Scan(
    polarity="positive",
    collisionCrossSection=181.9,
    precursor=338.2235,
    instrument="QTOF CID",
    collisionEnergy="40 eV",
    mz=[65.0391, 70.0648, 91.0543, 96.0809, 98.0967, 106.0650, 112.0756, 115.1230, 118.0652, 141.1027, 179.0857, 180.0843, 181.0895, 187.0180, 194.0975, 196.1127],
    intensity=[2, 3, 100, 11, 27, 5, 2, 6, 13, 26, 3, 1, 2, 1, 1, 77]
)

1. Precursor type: [M+H]+
2. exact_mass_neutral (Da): 337.2154
3. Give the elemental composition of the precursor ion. C21H28N3O+
4. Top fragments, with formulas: 196.1127 C14H14N+, 141.1027 C7H13N2O+, 118.0652 C8H8N+, 115.1230 C6H15N2+, 106.0650 C7H8N+, 98.0967 C6H12N+, 96.0809 C6H10N+, 91.0543 C7H7+
5. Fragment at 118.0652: C8H8N+
6. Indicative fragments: 91.0543 = benzyl/tropylium
7. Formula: C21H27N3O
8. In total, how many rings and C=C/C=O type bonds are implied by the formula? 10
9. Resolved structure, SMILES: CN1CCC(NC(=O)CN(Cc2ccccc2)c2ccccc2)CC1
10. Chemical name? 2-[benzyl(phenyl)amino]-N-(1-methylpiperidin-4-yl)acetamide
